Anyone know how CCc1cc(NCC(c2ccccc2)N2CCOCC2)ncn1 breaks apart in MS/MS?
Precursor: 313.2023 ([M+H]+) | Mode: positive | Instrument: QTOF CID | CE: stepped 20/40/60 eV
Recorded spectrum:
+++ [over 30%] | 226.134 [C14H16N3+] 313.203 [C18H25N4O+] 190.124 [C12H16NO+]
++ [5 to 30%] | 199.124 103.055 [C8H7+] 167.074 182.097 144.082 [C10H10N+]
+ [up to 5%] | 105.071 [C8H9+] 77.040 [C6H5+] 143.074 [C10H9N+] 211.111
